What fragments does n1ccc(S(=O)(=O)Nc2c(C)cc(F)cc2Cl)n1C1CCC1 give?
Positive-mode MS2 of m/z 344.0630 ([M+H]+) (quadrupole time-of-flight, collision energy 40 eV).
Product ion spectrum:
m/z 94.053, 7 (C5H6N2+); 121.077, 2; 124.056, 11 (C7H7FN+); 158.017, 8 (C7H6ClFN+); 159.025, 100; 171.025, 3; 172.033, 7
